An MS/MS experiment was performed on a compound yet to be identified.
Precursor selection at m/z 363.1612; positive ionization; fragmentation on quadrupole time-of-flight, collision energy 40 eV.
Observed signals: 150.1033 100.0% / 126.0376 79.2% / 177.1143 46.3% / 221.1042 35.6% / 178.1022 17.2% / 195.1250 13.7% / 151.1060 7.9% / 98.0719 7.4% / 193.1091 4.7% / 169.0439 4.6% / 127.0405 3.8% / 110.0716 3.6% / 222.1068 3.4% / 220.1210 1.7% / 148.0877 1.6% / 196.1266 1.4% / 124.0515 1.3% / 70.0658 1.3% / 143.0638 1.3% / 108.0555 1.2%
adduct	[M+H]+
formula	C16H22N6O2S
smiles	Cc1csc(C(C)NC(=O)NC2CCCN(c3ccn(C)n3)C2=O)n1
